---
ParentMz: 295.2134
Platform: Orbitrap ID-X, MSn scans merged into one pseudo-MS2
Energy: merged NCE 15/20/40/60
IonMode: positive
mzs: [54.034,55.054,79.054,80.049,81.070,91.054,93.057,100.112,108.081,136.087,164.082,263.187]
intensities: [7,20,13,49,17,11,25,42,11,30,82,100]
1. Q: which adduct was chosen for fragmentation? [M+H]+
2. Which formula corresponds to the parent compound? C15H26N4O2
3. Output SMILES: CCC(CC)(CNC(=O)C1(Cc2cn[nH]n2)CCC1)OC
